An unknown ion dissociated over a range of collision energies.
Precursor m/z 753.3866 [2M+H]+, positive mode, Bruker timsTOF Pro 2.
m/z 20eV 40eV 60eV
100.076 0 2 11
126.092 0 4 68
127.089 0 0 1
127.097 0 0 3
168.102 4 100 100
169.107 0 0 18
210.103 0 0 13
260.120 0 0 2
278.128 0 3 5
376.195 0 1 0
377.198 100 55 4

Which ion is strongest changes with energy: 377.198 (C22H25N4O2+) at the low end, 168.102 (C9H14NO2+) at the high end.
fragments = 377.198 C22H25N4O2+, 210.103 C13H12N3+, 168.102 C9H14NO2+, 126.092 C7H12NO+, 100.076 C5H10NO+
formula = C22H24N4O2
smiles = CC(CC(=O)Nc1ccccc1-c1nc2ccccc2[nH]1)N1CCCCC1=O
